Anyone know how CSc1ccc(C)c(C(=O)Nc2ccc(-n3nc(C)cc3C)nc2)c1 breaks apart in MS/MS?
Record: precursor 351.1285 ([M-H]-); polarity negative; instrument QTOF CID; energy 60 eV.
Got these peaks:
big peaks [30-100%]: 122.0198 [C7H6S-], 292.0918 | mid-size peaks [5-30%]: 291.0839, 237.0487 [C14H9N2S-], 280.0559, 250.0555, 251.0649, 276.0608 | small peaks [0-5%]: 260.1174, 319.1025 [C18H15N4S-], 235.0331, 121.0110 [C7H5S-], 187.0988 [C10H11N4-], 197.0296, 95.0609 [C5H7N2-], 172.0758
